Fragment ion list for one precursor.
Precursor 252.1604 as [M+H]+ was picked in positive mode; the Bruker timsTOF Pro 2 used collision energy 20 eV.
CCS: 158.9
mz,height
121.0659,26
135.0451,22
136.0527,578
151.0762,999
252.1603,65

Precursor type [M+H]+; M(neutral) = 252.1604 - 1.0073 = 251.1531 Da.
Formula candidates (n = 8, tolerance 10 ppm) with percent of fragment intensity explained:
C7H21N7OS +1.2 ppm, 63%
C14H21NO3 +3.9 ppm, 100%
C12H18FN5 -6.0 ppm, 0%
C9H22ClN5O +7.3 ppm, 98%
C8H22N5O2P +8.0 ppm, 97%
Fragment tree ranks C14H21NO3 first (+3.9 ppm, RDBE 5).
Consistent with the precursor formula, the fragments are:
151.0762 C9H11O2+, loss of C5H11NO
136.0527 C8H8O2+, loss of C6H14NO
Verdict: c1(CNC2CCOCC2)cccc(OC)c1OC (formula C14H21NO3).
